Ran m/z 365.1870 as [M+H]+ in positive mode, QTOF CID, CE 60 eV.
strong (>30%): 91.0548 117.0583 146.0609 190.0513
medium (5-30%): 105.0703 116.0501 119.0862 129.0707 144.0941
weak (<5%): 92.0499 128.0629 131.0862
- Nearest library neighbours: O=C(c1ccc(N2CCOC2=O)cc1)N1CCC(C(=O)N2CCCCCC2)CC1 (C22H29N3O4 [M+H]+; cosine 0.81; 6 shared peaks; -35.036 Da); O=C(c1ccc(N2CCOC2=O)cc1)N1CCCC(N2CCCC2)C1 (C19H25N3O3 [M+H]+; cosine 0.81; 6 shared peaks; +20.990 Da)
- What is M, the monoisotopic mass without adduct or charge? 364.1787
- Neutral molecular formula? C22H24N2O3
- How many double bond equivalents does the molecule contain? 12
- Give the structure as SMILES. Cc1cc(C)cc(C2CCN(C(=O)c3ccc(N4CCOC4=O)cc3)C2)c1
- What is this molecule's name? 3-{4-[3-(3,5-dimethylphenyl)pyrrolidine-1-carbonyl]phenyl}-1,3-oxazolidin-2-one
